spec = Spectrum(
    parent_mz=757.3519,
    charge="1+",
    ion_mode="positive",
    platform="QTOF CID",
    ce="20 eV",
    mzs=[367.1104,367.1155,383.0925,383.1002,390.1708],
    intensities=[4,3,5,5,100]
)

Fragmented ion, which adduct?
[2M+Na]+
Neutral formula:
C20H22FN5O
Identify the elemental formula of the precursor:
C40H44F2N10NaO2+
How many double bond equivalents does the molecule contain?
12
